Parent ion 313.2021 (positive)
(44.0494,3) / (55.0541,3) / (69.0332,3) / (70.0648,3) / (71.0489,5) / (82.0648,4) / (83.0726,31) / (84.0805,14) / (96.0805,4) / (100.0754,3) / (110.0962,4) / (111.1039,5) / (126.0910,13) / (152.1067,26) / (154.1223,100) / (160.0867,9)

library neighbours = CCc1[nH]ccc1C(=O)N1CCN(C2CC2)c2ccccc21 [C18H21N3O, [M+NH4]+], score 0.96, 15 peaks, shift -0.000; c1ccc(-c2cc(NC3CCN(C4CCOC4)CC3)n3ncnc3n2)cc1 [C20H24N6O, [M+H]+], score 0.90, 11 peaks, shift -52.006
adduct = [M+H]+
neutral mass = 312.1950
formula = C18H24N4O
precursor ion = C18H25N4O+
diagnostic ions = 84.0805 = tetrahydropyridinium (piperidine type)
groups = tertiary amine; benzene ring; piperidine; pyrimidine
smiles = Cc1ccc2ncnc(NC3CCN(C4CCOC4)CC3)c2c1
instrument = Orbitrap ID-X
collision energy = NCE 45
